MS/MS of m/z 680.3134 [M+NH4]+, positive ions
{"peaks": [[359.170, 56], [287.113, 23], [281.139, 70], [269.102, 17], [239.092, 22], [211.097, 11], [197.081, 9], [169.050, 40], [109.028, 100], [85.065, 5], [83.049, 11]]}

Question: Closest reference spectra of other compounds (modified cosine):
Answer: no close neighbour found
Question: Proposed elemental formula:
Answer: C30H46O16
Question: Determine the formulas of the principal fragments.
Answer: 359.170 C17H27O8+, 287.113 C13H19O7+, 281.139 C15H21O5+, 269.102 C13H17O6+, 239.092 C12H15O5+, 211.097 C11H15O4+, 169.050 C8H9O4+, 109.028 C6H5O2+
Question: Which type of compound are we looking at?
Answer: Saccharolipids
Question: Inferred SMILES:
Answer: CC=C(C)C(=O)OC1C(OC2(COC(=O)CC(C)C)OC(COC(=O)C(C)C)C(OC(C)=O)C2O)OC(COC(C)=O)C(O)C1O
Question: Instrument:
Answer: Orbitrap ID-X
Question: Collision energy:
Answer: NCE 20
